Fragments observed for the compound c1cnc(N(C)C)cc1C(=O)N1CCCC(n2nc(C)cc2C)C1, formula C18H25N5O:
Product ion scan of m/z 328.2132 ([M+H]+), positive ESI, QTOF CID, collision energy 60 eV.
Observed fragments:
78.034 ... 35, 79.042 ... 108, 80.050 ... 77, 94.065 ... 999, 121.076 ... 222, 122.084 ... 102, 149.072 ... 34, 204.113 ... 31
